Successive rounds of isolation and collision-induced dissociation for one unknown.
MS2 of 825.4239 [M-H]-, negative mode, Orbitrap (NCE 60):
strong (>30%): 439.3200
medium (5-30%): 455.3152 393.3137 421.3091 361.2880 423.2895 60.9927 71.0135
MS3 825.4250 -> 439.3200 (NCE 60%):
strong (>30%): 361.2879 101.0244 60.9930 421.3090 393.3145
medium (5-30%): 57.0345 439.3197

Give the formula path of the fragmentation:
C42H65O16- -(C13H22O13)-> C29H43O3-
Q: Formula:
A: C42H66O16
Q: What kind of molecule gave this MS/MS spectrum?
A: Prenol lipids / Triterpenoids
Q: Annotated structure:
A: CC1(C)CCC2(C(=O)OC3OC(COC4OC(CO)C(O)C(O)C4O)C(O)C(O)C3O)CCC3(C)C(=CCC4C5(C)CCC(O)C(C)(C(=O)O)C5CCC43C)C2C1O
